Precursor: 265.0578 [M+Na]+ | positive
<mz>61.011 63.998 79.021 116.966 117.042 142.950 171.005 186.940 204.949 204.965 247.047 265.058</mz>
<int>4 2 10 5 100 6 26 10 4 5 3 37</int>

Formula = C13H10N2O3
Fragments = 247.047 C13H8N2NaO2+; 171.005 C8H4NaO3+; 117.042 C5H6N2Na+
Neutral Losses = H2O (water) to 247.047
Groups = carboxylic acid; amide; benzene ring; pyridine
Smiles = O=C(O)c1ccccc1C(=O)Nc1ccccn1
Instrument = Orbitrap ID-X
Collision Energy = merged NCE 15/20/60
